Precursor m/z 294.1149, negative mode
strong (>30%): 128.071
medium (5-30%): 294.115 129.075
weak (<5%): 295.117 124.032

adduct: [M-H]-
neutral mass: 295.1220
candidate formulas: C15H18FNO4 (+0.6 ppm), C13H18ClN5O (+7.4 ppm), C13H15F2N5O (-7.8 ppm); 27 CHNOPSFCl formulas within 10 ppm
formula: C15H18FNO4
fragments: 128.071 C6H10NO2-
groups: carboxylic acid; amide; methoxy; benzene ring; pyrrolidine; aryl fluoride
smiles: COc1ccc(CC(=O)N2CCC(C)(C(=O)O)C2)cc1F
instrument: Bruker timsTOF Pro 2
collision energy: 20 eV
ccs: 176.3
